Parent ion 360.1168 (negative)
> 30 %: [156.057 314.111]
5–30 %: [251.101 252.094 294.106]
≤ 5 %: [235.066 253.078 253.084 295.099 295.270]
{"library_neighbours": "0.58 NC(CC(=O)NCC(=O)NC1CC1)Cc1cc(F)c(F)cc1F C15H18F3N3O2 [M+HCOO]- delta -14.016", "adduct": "[M+HCOO]-", "neutral_mass": "315.1183", "formula": "C17H15F2N3O", "fragments": "314.111 C17H14F2N3O-; 252.094 C15H11FN3-; 156.057 C9H6N3-", "smiles": "C(=O)(NC(C)c1ccc(F)cc1F)c1ccc2cncn2c1C", "instrument": "Bruker timsTOF Pro 2", "collision_energy": "20 eV", "ccs": "182.5"}
